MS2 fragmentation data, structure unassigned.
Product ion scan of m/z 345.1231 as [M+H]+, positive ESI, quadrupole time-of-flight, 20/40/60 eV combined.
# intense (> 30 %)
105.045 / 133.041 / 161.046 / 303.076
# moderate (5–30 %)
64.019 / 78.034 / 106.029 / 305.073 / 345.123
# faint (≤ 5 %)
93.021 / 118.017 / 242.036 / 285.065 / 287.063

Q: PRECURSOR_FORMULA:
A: C16H18ClN6O+
Q: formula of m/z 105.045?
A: C6H5N2+
Q: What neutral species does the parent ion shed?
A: C3H6 (propene) to 303.076
Q: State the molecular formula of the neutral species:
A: C16H17ClN6O
Q: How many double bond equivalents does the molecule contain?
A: 11
Q: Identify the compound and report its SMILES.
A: CC(C)Nc1c(Cl)cccc1NC(=O)c1cnc2c(c1)nnn2C
